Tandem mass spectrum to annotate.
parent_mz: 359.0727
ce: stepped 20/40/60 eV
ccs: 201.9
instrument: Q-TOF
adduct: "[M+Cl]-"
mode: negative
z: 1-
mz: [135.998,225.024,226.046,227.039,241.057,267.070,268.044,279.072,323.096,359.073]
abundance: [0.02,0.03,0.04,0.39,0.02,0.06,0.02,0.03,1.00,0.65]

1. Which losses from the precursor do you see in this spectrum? ClH (hydrogen chloride) to 323.096
2. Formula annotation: C17H16N4OS
3. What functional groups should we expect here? aniline nitrogen; benzene ring; pyrimidine
4. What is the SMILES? C1CC2OC1CC2Nc1ncnc2c(-c3ccccc3)nsc12
